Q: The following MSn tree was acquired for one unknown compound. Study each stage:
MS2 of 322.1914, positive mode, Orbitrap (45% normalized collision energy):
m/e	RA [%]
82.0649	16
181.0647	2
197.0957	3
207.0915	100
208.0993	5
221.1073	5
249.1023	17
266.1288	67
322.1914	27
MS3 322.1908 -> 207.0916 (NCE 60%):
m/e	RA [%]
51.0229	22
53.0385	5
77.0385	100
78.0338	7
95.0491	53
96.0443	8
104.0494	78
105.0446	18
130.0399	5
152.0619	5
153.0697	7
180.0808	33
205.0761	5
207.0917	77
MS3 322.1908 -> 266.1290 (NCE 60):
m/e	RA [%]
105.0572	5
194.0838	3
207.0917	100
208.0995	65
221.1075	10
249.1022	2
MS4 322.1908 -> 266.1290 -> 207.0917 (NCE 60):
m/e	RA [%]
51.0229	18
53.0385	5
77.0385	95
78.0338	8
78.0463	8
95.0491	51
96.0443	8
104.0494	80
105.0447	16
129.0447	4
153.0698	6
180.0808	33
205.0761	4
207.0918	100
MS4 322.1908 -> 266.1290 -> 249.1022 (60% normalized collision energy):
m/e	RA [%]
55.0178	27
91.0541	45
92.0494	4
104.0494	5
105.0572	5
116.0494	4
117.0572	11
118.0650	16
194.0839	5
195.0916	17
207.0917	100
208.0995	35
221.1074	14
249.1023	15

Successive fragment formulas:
C20H24N3O+ -(C6H13NO)-> C14H11N2+
C20H24N3O+ -(C4H8)-> C16H16N3O+ -(C2H5NO)-> C14H11N2+
C20H24N3O+ -(C4H8)-> C16H16N3O+ -(H3N)-> C16H13N2O+
Which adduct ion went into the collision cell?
[M+H]+
Which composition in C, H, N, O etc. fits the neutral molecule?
C20H23N3O
Predicted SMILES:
CC(C)(C)NC(=O)CCc1ccc2nc(-c3ccccc3)[nH]c2c1
